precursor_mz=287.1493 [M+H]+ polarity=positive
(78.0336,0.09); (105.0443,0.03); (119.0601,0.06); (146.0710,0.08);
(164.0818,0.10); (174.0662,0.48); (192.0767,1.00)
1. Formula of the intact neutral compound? C15H18N4O2
2. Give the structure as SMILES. Cc1cc(C)n2ncc(C(=O)N3CCOCC34CC4)c2n1
3. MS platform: Orbitrap ID-X
4. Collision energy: 60% (normalized)
